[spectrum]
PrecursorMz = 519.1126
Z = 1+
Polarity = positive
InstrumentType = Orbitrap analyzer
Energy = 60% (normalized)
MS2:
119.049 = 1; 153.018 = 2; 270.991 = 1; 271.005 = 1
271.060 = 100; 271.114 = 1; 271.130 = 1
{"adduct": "[M+H]+", "formula": "C24H22O13", "fragments": "271.060 C15H11O5+", "class": "Phenylpropanoids and polyketides > Flavonoids", "smiles": "Oc1cc(OC2OC(COC(=O)CC(=O)O)C(O)C(O)C2O)cc2oc(-c3ccc(O)cc3)cc(=O)c12", "name": "6''-Malonylcosmosiin", "reported_from": "Chrysanthemum x morifolium"}
